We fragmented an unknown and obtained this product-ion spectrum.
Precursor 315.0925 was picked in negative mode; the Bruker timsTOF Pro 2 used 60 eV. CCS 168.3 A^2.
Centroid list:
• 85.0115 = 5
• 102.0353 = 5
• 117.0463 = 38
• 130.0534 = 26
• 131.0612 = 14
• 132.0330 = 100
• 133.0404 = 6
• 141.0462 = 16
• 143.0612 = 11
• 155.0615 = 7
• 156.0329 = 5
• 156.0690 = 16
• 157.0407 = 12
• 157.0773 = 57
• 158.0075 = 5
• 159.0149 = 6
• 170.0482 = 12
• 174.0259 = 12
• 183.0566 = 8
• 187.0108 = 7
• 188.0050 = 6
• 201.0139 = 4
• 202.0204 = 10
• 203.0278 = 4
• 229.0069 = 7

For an [M-H]- ion, the uncharged species has mass 315.0925 + 1.0073 = 316.0998 Da.
Elemental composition C15H16N4O2S (+1.2 ppm, RDBE 10), picked from 60 formulas within 10 ppm.
Reading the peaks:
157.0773 C10H9N2-, loss of C5H6N2O2S
141.0462 C9H5N2-, loss of C6H10N2O2S
132.0330 C7H4N2O-, loss of C8H11N2OS
130.0534 C8H6N2-, loss of C7H9N2O2S
117.0463 C7H5N2-, loss of C8H10N2O2S
Assigned: 5-(4-ethyl-1,2,3-thiadiazole-5-carbonyl)-3-methyl-2,3,4,5-tetrahydro-1H-1,5-benzodiazepin-2-one / C15H16N4O2S / CCc1nnsc1C(=O)N1CC(C)C(=O)Nc2ccccc21
